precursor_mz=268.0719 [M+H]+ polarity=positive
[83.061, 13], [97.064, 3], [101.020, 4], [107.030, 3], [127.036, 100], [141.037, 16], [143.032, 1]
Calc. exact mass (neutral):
267.0642
Candidate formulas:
C6H11ClFN7O2 (-0.2 ppm), C12H11F2N3S (+1.7 ppm), C8H11F2N3O5 (-7.7 ppm); 28 CHNOPSFCl formulas within 10 ppm
Formula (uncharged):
C12H11F2N3S
Annotate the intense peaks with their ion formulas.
141.037 C5H7N3S+, 127.036 C7H5F2+, 107.030 C7H4F+
Groups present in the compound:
thioether, benzene ring, pyrimidine, aryl fluoride
2D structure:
Cc1cc(N)nc(SCc2cccc(F)c2F)n1
Molecule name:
2-{[(2,3-difluorophenyl)methyl]sulfanyl}-6-methylpyrimidin-4-amine
Which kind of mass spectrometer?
Bruker timsTOF Pro 2
CE:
40 eV
CCS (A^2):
155.6
